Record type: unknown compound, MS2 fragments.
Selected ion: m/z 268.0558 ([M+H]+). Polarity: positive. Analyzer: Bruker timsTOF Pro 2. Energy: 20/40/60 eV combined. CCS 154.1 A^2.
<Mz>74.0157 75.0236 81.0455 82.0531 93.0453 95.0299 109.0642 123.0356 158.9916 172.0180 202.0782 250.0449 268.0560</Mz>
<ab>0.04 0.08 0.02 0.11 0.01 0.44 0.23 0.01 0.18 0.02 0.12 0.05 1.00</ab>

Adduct [M+H]+ -> M = 268.0558 - 1.0073 = 267.0485 Da
Got 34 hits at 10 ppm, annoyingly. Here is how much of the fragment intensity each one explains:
C8H11F2N3O3S -1.5 ppm, 100%
C11H10FN3O2S +2.8 ppm, 100%
C8H8F3N3O4 +6.9 ppm, 91%
Explained-intensity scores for C11H10FN3O2S and C8H11F2N3O3S are indistinguishable; the molecular formula is C11H10FN3O2S (+2.8 ppm, RDBE 8).
Subformula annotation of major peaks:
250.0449 C11H9FN3OS+, loss of water (H2O)
158.9916 C6H4FO2S+, loss of C5H7N3
95.0299 C6H4F+, loss of C5H7N3O2S
Fragment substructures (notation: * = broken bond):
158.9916 *S(=O)(=O)c1cccc(F)c1
95.0299 *c1cccc(F)c1
The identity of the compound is N(c1nccc(C)n1)S(=O)(=O)c1cccc(F)c1, formula C11H10FN3O2S.
